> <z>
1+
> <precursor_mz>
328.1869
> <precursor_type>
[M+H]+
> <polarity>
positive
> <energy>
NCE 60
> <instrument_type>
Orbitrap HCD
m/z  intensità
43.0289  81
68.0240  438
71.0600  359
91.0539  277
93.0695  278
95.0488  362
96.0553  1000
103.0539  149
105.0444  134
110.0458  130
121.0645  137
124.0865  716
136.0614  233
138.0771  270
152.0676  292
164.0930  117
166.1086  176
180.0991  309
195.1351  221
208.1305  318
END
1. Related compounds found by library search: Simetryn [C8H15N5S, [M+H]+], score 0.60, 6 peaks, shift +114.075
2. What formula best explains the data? C16H21N7O
3. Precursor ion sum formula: C16H22N7O+
4. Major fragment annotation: 208.1305 C8H14N7+, 180.0991 C6H10N7+, 138.0771 C5H8N5+, 136.0614 C5H6N5+, 95.0488 C6H7O+, 93.0695 C7H9+, 91.0539 C7H7+, 71.0600 C3H7N2+
5. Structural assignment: CCNc1nc(NCC)nc(N(C#N)CCOc2ccccc2)n1
